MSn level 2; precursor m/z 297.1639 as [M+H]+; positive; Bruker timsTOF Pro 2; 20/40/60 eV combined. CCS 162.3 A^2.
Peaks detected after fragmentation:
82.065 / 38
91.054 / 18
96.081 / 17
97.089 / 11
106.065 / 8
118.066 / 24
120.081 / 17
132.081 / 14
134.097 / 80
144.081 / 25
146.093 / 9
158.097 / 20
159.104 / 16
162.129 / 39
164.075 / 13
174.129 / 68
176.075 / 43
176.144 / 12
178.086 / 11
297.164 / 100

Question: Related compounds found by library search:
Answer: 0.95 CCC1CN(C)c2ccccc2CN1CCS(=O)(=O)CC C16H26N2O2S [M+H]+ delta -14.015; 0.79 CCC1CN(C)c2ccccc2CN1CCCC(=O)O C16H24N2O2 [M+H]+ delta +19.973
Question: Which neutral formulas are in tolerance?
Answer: C23H20 (+0.4 ppm), C15H24N2O2S (+2.6 ppm), C17H25ClO2 (+7.8 ppm); 22 CHNOPSFCl formulas within 10 ppm
Question: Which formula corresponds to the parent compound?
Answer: C15H24N2O2S
Question: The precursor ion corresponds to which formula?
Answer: C15H25N2O2S+
Question: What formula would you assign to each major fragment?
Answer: 176.075 C7H14NO2S+; 174.129 C12H16N+; 162.129 C11H16N+; 134.097 C9H12N+; 82.065 C5H8N+
Question: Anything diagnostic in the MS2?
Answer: 91.054 = benzyl/tropylium
Question: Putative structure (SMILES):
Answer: CCC1CN(C)c2ccccc2CN1CCS(C)(=O)=O
